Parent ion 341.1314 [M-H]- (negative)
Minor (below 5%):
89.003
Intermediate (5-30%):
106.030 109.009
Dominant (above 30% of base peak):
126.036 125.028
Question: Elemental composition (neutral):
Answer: C19H19FN2O3
Question: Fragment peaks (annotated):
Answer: 126.036 C6H5FNO-, 125.028 C6H4FNO-, 109.009 C6H2FO-, 106.030 C6H4NO-, 89.003 C6HO-
Question: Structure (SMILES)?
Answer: CC(=O)N1CC(CCC(=O)Nc2cc(F)ccc2O)c2ccccc21
Question: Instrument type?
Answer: Bruker timsTOF Pro 2
Question: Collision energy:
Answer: 60 eV
Question: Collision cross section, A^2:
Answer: 178.1
